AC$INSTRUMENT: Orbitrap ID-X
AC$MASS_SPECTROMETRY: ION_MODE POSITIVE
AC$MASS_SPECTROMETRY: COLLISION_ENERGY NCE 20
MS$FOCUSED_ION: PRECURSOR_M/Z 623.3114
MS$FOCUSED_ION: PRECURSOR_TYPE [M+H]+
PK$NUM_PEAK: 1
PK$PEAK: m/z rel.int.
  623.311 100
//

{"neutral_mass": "622.3043", "formula": "C38H42N2O6", "precursor_ion": "C38H43N2O6+"}
